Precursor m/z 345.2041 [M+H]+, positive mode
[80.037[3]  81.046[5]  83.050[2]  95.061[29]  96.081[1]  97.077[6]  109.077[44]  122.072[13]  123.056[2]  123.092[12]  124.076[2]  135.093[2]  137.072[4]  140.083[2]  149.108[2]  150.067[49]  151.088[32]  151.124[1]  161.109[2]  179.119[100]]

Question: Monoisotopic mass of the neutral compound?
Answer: 344.1961
Question: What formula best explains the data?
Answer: C17H24N6O2
Question: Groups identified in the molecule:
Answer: amide, pyrazole
Question: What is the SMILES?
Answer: CCn1cc(C2OCCCC2NC(=O)c2cnc(N(C)C)cn2)cn1
Question: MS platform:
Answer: Bruker timsTOF Pro 2
Question: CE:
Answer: 40 eV
Question: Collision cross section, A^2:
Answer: 188.6
